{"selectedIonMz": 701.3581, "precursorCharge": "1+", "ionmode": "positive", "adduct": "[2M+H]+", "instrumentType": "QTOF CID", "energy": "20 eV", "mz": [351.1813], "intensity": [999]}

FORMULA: C20H22N4O2
